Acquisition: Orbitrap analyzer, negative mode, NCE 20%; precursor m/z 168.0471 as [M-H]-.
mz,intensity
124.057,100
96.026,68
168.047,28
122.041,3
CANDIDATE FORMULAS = C8H8FNO2 (+2.8 ppm), C5H9F2NO3 (-4.0 ppm)
FORMULA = C8H8FNO2
SMILES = O=C(O)CCc1cncc(F)c1
